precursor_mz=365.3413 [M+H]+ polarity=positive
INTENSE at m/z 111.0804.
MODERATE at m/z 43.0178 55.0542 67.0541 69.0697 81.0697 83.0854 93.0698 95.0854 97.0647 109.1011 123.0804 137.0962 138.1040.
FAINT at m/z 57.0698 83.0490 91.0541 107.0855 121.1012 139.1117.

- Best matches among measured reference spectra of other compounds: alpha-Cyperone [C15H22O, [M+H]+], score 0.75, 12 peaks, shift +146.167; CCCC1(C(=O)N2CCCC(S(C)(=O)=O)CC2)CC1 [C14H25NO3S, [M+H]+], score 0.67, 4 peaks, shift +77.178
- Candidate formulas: C24H44O2 (-0.3 ppm), C17H41FN6O (+3.9 ppm)
- Empirical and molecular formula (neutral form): C24H44O2
- Label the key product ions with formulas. 111.0804 C7H11O+; 95.0854 C7H11+; 55.0542 C4H7+
- Common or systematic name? tCFA15
- Can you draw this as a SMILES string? C(CCCCCO)CCCCCCCCCC1=C(C)C(=O)CCC1(C)C
- MS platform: Orbitrap ID-X
- Energy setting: 60% (normalized)
